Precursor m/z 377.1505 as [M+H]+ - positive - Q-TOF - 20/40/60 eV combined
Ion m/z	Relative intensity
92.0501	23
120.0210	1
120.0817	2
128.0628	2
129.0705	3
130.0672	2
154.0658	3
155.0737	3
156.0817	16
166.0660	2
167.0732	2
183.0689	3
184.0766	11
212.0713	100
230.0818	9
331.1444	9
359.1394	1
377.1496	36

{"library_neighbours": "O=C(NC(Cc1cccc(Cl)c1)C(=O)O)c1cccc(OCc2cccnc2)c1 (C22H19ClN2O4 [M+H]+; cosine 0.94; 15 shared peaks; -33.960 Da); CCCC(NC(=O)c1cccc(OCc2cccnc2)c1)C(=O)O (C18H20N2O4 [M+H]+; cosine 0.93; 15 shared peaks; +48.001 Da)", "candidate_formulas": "C22H20N2O4 (+2.4 ppm), C10H20F4N8OS (+4.1 ppm), C12H19ClF2N10 (-4.9 ppm), C12H26FN2O8P (+5.7 ppm), C13H30Cl2N4O2S (-9.1 ppm); 110 CHNOPSFCl formulas within 10 ppm", "formula": "C22H20N2O4", "diagnostic_ions": "120.0817 = phenylalanine immonium", "rdbe": "14", "smiles": "O=C(NC(Cc1ccccc1)C(=O)O)c1cccc(OCc2cccnc2)c1"}
